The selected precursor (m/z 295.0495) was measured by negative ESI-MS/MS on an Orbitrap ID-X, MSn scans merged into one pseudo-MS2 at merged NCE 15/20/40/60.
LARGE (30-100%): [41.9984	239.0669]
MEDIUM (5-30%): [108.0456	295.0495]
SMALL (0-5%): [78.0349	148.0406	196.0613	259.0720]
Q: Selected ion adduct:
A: [M+Cl]-
Q: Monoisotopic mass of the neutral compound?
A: 260.0808
Q: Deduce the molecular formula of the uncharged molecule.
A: C10H13FN2O5
Q: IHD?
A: 5
Q: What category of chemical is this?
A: Nucleosides, nucleotides, and analogues > Pyrimidine nucleosides > Pyrimidine 2-deoxyribonucleosides
Q: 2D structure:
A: OC1C(CO)OC(n2ccc(=O)[nH]c2=O)C1(C)F
